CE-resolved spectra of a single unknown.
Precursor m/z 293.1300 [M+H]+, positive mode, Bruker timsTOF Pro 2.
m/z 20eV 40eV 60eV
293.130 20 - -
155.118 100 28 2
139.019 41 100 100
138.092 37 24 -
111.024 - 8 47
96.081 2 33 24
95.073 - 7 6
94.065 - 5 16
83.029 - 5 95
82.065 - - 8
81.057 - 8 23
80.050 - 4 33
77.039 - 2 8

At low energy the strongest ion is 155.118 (C8H15N2O+), but at high energy 139.019 (C7H4FO2+) outgrows it.
Which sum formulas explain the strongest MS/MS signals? 155.118 C8H15N2O+, 139.019 C7H4FO2+, 138.092 C8H12NO+, 111.024 C6H4FO+, 96.081 C6H10N+, 94.065 C6H8N+, 83.029 C5H4F+, 81.057 C5H7N+. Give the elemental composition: C15H17FN2O3. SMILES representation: Cc1noc(C)c1CC(C)NC(=O)c1ccc(F)cc1O. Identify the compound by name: N-[1-(3,5-dimethyl-1,2-oxazol-4-yl)propan-2-yl]-4-fluoro-2-hydroxybenzamide.
